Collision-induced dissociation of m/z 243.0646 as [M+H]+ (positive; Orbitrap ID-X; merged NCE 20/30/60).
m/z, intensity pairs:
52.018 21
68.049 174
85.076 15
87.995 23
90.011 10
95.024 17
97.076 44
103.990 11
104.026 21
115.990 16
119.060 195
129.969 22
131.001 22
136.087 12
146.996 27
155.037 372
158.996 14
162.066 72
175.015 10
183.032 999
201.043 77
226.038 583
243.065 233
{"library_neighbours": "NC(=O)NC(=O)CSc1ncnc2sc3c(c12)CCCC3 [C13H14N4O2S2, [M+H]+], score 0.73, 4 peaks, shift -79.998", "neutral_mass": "242.0571", "formula": "C9H11ClN4O2", "precursor_ion": "C9H12ClN4O2+", "class": "Diazines / Pyrimidines and pyrimidine derivatives", "name": "Tipiracil", "smiles": "C1(=N)CCCN1Cc1nc(O)nc(O)c1Cl"}
